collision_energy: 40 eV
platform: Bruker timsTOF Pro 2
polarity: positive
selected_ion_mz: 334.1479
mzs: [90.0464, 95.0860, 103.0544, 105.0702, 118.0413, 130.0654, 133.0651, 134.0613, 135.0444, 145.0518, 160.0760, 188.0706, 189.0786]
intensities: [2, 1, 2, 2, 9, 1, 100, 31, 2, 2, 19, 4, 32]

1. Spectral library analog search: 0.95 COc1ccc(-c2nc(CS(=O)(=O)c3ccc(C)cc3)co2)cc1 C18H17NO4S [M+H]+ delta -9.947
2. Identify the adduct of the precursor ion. [M+H]+
3. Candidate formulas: C9H25FN5O3PS (+1.9 ppm), C18H23NO3S (+2.3 ppm), C9H22F2N5O4P (+8.6 ppm), C11H24FNO9 (-8.7 ppm); 46 CHNOPSFCl formulas within 10 ppm
4. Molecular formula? C18H23NO3S
5. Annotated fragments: 189.0786 C11H11NO2+; 160.0760 C10H10NO+; 134.0613 C8H8NO+
6. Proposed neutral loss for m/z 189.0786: C7H13OS
7. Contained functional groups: methoxy; benzene ring
8. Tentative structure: COc1ccc(-c2nc(CS(=O)CC3CCCCC3)co2)cc1
